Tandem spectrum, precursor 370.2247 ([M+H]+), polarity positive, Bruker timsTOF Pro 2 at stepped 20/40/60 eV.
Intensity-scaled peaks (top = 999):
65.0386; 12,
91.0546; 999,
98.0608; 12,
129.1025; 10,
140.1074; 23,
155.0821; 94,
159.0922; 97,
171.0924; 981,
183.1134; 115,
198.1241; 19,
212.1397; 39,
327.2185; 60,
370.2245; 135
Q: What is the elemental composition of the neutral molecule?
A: C20H27N5O2
Q: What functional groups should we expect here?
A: tertiary amine; urea; benzene ring; morpholine; pyrrolidine; pyrazole
Q: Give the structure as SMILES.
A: O=C(NCc1cnn(Cc2ccccc2)c1)N1CCC(N2CCOCC2)C1
